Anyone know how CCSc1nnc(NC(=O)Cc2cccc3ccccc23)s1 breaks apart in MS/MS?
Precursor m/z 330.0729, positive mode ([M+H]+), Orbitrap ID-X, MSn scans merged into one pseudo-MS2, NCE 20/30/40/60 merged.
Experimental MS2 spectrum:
43.0291 45
75.0010 51
99.9963 19
115.0541 21
133.9840 45
141.0696 32
162.0151 100
330.0730 39
